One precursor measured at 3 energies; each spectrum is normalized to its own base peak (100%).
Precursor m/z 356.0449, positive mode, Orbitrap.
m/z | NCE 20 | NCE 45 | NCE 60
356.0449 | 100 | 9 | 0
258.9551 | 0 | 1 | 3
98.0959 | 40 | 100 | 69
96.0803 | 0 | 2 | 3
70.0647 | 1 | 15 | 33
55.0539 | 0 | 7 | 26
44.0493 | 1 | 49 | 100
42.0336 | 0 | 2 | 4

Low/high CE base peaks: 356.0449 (C16H16Cl2NO4+) / 44.0493 (C2H6N+).
Anyone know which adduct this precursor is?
[M+H]+
Predicted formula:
C16H15Cl2NO4
What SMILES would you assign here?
CN1CCC(OC(=O)c2cc3cc(Cl)cc(Cl)c3oc2=O)CC1
